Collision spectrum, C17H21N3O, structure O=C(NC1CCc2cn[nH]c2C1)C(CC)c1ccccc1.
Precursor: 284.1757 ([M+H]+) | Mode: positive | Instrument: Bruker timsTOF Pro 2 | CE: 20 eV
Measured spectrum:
121.077=100 [C7H9N2+],284.176=30 [C17H22N3O+],138.104=12 [C7H12N3+],164.108=5 [C10H14NO+],119.086=4 [C9H11+]
